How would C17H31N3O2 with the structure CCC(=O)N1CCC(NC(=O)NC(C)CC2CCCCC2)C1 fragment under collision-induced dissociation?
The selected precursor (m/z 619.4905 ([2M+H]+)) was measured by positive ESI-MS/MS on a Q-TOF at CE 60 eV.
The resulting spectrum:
70.065(0.053) [C4H8N+]
87.092(0.239) [C4H11N2+]
143.118(1.000) [C7H15N2O+]
169.097(0.040) [C8H13N2O2+]
206.118(0.117)
310.248(0.025) [C17H32N3O2+]
CCS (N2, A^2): 253.5
